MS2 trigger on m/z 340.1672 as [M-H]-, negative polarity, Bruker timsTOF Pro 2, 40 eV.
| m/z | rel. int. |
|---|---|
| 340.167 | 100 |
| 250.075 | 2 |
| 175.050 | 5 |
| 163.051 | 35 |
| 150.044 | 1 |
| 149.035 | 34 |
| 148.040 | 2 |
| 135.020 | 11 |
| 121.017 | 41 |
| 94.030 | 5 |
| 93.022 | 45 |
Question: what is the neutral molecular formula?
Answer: C19H23N3O3
Question: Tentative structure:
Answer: CN(CC1OCCN(C)C1c1ccccc1)C(=O)c1ccc(O)nc1
